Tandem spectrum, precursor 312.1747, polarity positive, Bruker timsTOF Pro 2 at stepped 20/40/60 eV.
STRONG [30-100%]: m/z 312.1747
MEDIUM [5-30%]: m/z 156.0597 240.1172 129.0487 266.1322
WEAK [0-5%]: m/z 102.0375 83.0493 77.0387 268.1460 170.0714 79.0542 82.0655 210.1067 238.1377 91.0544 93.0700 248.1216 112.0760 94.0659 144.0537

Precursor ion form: [M+H]+
State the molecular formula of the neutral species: C15H25N3O2S
Substructures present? alcohol, piperidine
Q: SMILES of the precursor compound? CCOC1CC(O)C12CCN(c1nc(C(C)C)ns1)CC2
Compound: 3-ethoxy-7-[3-(propan-2-yl)-1,2,4-thiadiazol-5-yl]-7-azaspiro[3.5]nonan-1-ol
